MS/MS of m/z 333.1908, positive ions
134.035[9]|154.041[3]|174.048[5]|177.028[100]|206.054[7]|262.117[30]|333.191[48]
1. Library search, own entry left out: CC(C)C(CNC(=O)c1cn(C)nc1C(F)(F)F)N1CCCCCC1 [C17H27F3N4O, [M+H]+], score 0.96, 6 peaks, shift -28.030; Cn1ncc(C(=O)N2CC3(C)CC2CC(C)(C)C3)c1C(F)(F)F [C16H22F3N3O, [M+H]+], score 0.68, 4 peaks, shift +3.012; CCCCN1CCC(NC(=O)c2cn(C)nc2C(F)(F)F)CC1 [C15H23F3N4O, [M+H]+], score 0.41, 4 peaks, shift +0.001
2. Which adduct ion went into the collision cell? [M+H]+
3. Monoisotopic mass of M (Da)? 332.1824
4. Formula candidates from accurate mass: C17H27ClF2N2 (+1.3 ppm), C15H23F3N4O (+3.4 ppm), C9H25FN6O6 (+4.7 ppm); 28 CHNOPSFCl formulas within 10 ppm
5. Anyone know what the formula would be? C15H23F3N4O
6. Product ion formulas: 262.117 C11H15F3N3O+; 206.054 C7H7F3N3O+; 177.028 C6H4F3N2O+; 174.048 C6H6F2N3O+; 134.035 C6H4N3O+
7. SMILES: CC(C)C(CNC(=O)c1cn(C)nc1C(F)(F)F)N1CCCC1
8. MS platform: Bruker timsTOF Pro 2
9. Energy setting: stepped 20/40/60 eV
10. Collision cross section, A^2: 174.1
